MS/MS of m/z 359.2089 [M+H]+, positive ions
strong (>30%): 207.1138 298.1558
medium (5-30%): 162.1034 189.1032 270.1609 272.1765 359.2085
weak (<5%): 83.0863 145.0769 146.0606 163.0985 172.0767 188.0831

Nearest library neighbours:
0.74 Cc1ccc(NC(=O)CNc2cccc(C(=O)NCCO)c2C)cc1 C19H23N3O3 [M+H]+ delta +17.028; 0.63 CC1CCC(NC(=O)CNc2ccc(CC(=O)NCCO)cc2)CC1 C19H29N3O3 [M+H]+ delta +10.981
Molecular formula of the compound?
C19H26N4O3
Can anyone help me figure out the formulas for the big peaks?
298.1558 C17H20N3O2+, 207.1138 C11H15N2O2+, 162.1034 C9H12N3+
What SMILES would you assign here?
Cc1c(NCc2noc(C3CCCCC3)n2)cccc1C(=O)NCCO
Instrument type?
Bruker timsTOF Pro 2
Which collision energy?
20 eV
CCS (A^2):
198.9
